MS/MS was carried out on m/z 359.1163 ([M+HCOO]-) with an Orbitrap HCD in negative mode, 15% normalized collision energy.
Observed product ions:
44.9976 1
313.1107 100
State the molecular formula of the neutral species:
C16H15FN4O2
Deduced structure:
O=C(NCc1cncc(N2CCCC2=O)c1)c1cncc(F)c1
Compound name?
5-fluoro-N-{[5-(2-oxopyrrolidin-1-yl)pyridin-3-yl]methyl}pyridine-3-carboxamide
